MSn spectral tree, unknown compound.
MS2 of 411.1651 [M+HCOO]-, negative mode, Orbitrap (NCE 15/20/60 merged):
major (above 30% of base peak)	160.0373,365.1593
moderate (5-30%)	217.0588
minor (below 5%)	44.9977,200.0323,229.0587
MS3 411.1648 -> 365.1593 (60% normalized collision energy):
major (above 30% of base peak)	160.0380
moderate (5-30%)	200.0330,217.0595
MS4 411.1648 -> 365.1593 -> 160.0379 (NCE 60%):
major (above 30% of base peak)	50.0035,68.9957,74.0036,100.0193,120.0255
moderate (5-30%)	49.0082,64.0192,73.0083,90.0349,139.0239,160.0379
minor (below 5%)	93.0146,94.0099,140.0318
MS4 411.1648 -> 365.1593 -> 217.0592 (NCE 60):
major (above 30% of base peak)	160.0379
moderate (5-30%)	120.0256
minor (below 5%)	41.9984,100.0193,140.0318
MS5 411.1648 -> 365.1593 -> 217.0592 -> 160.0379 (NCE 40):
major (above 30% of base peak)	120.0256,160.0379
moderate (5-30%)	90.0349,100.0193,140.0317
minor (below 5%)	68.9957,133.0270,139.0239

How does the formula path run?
C19H22F3N4O3- -(CH2O2)-> C18H20F3N4O- -(C11H15N3O)-> C7H5F3N-
C19H22F3N4O3- -(CH2O2)-> C18H20F3N4O- -(C9H12N2)-> C9H8F3N2O- -(C2H3NO)-> C7H5F3N-
{"formula": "C18H21F3N4O", "smiles": "c1ccc(C(F)(F)F)cc1NC(=O)CN1CCCC(c2ccnn2C)C1"}
